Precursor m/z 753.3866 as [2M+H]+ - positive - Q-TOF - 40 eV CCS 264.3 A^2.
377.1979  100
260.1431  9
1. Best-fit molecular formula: C22H24N4O2
2. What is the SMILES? Cc1[nH]c(=O)c(C#N)c(C)c1CCC(=O)NCCCn1ccc2ccccc21
